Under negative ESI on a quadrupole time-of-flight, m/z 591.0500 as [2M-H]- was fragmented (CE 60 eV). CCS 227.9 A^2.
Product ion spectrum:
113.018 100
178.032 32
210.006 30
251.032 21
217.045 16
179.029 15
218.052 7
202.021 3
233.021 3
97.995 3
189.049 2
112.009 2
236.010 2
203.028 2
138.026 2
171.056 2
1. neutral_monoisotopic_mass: 296.0289
2. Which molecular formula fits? C12H12N2O3S2
3. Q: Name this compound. 2-{[(2,5-dimethylthiophen-3-yl)formamido]methyl}-1,3-thiazole-4-carboxylic acid
4. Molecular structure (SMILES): Cc1cc(C(=O)NCc2nc(C(=O)O)cs2)c(C)s1
